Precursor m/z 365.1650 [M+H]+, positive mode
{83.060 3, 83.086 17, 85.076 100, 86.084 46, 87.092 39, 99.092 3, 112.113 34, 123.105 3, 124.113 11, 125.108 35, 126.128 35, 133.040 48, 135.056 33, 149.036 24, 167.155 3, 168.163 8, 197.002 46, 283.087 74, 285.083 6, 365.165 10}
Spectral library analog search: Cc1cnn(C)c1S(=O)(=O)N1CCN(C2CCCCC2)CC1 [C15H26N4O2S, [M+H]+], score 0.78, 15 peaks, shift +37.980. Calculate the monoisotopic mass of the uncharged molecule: 364.1569. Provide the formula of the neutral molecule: C17H24N4O3S. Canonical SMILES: C1CN(C2CCCCC2)CCN1S(=O)(=O)c1ccc2[nH]c(=O)[nH]c2c1. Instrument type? Bruker timsTOF Pro 2. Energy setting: 40 eV. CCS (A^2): 189.6.
